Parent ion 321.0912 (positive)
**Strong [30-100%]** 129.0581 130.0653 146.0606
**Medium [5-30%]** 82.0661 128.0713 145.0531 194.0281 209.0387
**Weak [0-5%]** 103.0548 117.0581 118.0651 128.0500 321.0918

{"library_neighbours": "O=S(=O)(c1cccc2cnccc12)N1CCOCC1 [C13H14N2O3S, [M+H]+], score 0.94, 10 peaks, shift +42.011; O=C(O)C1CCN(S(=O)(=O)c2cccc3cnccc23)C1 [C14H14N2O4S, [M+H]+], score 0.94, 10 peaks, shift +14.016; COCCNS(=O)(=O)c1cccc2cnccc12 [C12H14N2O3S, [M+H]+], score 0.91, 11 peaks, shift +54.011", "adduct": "[M+H]+", "candidate_formulas": "C11H19ClF2O6 (+0.3 ppm), C8H13F5N6S (-1.0 ppm), C15H16N2O4S (+2.6 ppm), C13H13FN6OS (-5.1 ppm), C13H19ClFN2O2P (-5.5 ppm); 79 CHNOPSFCl formulas within 10 ppm", "formula": "C15H16N2O4S", "fragments": "209.0387 C9H9N2O2S+; 194.0281 C9H8NO2S+; 130.0653 C9H8N+; 129.0581 C9H7N+; 128.0713 C6H10NO2+; 82.0661 C5H8N+", "rdbe": "9", "smiles": "CC1CCC(C(=O)O)N1S(=O)(=O)c1cccc2cnccc12", "instrument": "Bruker timsTOF Pro 2", "collision_energy": "40 eV", "ccs": "170.2"}
